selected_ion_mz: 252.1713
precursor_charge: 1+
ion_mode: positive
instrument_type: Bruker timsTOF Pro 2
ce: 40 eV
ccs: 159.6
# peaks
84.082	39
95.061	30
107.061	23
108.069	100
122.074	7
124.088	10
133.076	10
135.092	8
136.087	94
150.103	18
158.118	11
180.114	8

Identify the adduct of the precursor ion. [M+H]+
Major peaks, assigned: 136.087 C7H10N3+, 108.069 C6H8N2+, 107.061 C6H7N2+, 95.061 C5H7N2+, 84.082 C5H10N+
Calculated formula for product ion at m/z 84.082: C5H10N+
Molecular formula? C13H21N3O2
Equivalents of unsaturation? 5
Functional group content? alcohol; tertiary amine; morpholine; pyrimidine
Best-matching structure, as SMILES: Cc1ccnc(CN2CC(CO)OC(C)(C)C2)n1
